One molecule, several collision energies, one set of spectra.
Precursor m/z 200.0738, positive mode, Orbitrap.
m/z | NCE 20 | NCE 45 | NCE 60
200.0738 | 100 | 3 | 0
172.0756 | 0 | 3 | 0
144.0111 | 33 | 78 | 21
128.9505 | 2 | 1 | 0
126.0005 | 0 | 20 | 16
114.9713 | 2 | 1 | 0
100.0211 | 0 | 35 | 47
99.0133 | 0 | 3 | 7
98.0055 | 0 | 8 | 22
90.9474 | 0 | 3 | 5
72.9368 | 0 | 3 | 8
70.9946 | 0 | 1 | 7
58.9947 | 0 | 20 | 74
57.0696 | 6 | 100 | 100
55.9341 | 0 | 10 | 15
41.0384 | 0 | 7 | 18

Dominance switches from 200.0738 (C9H14NO2S+) to 57.0696 (C4H9+) across the collision energy range.
Question: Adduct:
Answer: [M+H]+
Question: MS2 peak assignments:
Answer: 144.0111 C5H6NO2S+; 126.0005 C5H4NOS+; 100.0211 C4H6NS+; 98.0055 C4H4NS+; 57.0696 C4H9+; 41.0384 C3H5+
Question: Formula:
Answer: C9H13NO2S
Question: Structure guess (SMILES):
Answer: CC(C)(C)Cc1ncc(C(=O)O)s1
